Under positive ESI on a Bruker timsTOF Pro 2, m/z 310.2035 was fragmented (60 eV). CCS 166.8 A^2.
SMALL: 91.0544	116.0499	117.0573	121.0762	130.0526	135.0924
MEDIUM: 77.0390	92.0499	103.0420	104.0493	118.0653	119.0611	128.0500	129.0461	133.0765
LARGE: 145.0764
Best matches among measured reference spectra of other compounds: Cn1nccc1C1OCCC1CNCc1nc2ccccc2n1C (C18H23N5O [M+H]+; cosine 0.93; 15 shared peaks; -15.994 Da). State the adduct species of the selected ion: [M+H]+. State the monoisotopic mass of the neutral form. 309.1953. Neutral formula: C18H23N5. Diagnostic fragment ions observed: 77.0390 = phenyl. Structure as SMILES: CN(Cc1nc2ccccc2n1C)CC1CCc2nccn2C1. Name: ({5H,6H,7H,8H-imidazo[1,2-a]pyridin-6-yl}methyl)(methyl)[(1-methyl-1H-1,3-benzodiazol-2-yl)methyl]amine.
